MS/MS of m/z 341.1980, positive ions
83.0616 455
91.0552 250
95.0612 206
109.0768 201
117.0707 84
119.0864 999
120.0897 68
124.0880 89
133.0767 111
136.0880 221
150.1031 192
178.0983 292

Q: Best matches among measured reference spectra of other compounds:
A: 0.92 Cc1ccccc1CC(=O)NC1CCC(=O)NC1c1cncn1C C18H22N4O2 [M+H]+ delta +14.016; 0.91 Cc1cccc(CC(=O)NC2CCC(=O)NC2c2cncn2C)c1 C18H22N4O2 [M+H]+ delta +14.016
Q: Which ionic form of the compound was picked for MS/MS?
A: [M+H]+
Q: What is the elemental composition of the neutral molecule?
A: C19H24N4O2
Q: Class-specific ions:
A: 91.0552 = benzyl/tropylium
Q: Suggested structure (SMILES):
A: Cc1ccc(C)c(CC(=O)NC2CCC(=O)NC2c2cncn2C)c1
Q: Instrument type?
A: Bruker timsTOF Pro 2
Q: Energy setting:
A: 60 eV
Q: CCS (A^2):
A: 179.4
